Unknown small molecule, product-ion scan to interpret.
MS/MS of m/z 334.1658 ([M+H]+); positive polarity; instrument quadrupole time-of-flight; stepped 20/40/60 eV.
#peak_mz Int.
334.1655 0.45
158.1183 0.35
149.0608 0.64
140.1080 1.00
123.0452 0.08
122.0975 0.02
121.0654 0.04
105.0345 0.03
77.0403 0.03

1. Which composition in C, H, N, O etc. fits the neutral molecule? C18H23NO5
2. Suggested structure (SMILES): O=C(O)CCC1CCCCN1C(=O)Cc1ccc2c(c1)OCCO2
3. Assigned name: 3-{1-[2-(2,3-dihydro-1,4-benzodioxin-6-yl)acetyl]piperidin-2-yl}propanoic acid
